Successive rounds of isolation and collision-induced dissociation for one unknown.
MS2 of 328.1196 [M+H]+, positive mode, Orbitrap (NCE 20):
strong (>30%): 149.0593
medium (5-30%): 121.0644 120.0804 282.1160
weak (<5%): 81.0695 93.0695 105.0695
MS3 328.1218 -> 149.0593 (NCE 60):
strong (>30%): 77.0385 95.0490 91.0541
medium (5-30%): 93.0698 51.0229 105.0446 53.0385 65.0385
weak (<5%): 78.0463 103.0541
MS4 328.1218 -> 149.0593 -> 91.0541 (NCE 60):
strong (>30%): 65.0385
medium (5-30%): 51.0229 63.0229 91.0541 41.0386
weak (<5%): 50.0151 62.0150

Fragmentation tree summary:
C15H22NO5S+ -(C6H13NO3S)-> C9H9O2+ -(C2H2O2)-> C7H7+
formula	C15H21NO5S
smiles	c1c(C)cccc1C(NS(=O)(=O)CC1CCCCO1)C(=O)O
